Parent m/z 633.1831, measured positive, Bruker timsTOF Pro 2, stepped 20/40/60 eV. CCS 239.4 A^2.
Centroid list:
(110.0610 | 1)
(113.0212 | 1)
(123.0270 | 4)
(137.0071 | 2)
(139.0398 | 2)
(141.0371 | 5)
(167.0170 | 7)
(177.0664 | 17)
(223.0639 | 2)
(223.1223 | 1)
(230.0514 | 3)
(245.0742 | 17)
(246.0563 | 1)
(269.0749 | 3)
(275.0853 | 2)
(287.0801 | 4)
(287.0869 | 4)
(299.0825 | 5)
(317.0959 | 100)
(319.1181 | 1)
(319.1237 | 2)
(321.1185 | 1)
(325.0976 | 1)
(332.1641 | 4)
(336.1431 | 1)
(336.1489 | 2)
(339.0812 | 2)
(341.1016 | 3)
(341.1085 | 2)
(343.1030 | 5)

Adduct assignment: [2M+H]+
What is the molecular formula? C16H16N2O3S
Determine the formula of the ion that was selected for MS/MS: C32H33N4O6S2+
Assign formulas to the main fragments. 245.0742 C13H13N2OS+; 177.0664 C9H9N2O2+; 167.0170 C8H7O2S+
Structural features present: amide, benzene ring, thiophene
Inferred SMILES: C1OCCc2sc(C(=O)Nc3cccc(NC(C)=O)c3)cc21
Assigned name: N-(3-acetamidophenyl)-4H,6H,7H-thieno[3,2-c]pyran-2-carboxamide
